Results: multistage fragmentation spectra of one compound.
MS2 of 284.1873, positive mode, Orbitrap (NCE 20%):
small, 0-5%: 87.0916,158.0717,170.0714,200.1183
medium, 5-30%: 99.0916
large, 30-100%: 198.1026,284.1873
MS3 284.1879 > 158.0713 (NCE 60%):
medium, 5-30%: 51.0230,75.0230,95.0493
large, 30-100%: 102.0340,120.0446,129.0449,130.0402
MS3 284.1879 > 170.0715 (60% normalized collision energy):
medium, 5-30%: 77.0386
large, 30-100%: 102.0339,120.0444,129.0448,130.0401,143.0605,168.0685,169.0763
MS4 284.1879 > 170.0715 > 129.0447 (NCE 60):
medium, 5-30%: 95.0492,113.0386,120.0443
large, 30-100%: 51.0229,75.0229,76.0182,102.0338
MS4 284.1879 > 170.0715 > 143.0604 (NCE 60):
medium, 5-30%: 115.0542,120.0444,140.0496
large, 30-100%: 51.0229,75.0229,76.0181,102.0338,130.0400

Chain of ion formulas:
C16H22N5+ -(C7H14N2)-> C9H8N3+
C16H22N5+ -(C6H14N2)-> C10H8N3+ -(C2H3N)-> C8H5N2+
C16H22N5+ -(C6H14N2)-> C10H8N3+ -(CHN)-> C9H7N2+
1. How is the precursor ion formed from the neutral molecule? [M+H]+
2. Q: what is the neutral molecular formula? C16H21N5
3. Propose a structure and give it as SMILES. c1ccc2nc(N3CCC(N4CCNCC4)C3)cnc2c1
